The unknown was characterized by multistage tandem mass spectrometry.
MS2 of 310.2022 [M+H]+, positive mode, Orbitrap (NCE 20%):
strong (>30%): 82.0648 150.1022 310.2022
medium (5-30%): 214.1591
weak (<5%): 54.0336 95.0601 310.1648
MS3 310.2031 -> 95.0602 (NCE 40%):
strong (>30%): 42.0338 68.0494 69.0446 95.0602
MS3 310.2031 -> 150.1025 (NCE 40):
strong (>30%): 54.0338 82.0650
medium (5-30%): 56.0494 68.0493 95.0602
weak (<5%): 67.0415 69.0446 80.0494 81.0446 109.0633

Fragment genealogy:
C18H24N5+ -(C13H17N3)-> C5H7N2+
C18H24N5+ -(C10H12N2)-> C8H12N3+
1. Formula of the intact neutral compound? C18H23N5
2. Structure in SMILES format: CC(C)c1nc2ccccc2n1C1CN(CCn2cccn2)C1
